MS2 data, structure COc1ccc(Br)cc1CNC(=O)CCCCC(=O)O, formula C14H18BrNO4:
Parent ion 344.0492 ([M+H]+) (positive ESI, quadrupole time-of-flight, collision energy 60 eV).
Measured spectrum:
89.039:0.369  90.047:0.752  92.063:0.085  120.057:0.025  168.965:1.000  170.981:0.022  198.975:0.051
